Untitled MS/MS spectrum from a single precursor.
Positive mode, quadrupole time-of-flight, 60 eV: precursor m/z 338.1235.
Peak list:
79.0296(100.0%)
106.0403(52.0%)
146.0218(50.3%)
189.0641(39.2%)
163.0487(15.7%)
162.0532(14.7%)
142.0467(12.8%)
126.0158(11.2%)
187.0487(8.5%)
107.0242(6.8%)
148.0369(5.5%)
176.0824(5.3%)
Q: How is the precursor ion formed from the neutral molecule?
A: [M+H]+
Q: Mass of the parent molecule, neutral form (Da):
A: 337.1150
Q: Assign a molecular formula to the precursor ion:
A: C15H15F3N5O+
Q: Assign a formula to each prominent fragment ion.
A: 146.0218 C6H3F3N+, 106.0403 C5H4N3+, 79.0296 C4H3N2+
Q: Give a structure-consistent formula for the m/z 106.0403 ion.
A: C5H4N3+
Q: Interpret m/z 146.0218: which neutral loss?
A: C9H12N4O
Q: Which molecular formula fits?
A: C15H14F3N5O
Q: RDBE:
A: 10
Q: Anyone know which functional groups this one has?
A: amide; aniline nitrogen; pyridine; piperazine; trifluoromethyl
Q: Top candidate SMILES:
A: O=C(c1cnccn1)N1CCN(c2ccc(C(F)(F)F)cn2)CC1
Q: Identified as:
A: 2-{4-[5-(trifluoromethyl)pyridin-2-yl]piperazine-1-carbonyl}pyrazine
